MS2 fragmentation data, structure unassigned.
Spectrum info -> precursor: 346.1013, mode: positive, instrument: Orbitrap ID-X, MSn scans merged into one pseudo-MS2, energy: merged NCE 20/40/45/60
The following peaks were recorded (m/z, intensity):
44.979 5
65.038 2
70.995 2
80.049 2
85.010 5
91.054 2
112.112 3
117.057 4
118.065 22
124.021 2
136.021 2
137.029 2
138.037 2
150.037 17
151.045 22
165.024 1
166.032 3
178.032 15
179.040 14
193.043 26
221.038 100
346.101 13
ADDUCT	[M+H]+
FORMULA	C17H16FN3O2S
SMILES	Cc1nc(-c2ccco2)sc1CNC(=O)NCc1ccc(F)cc1
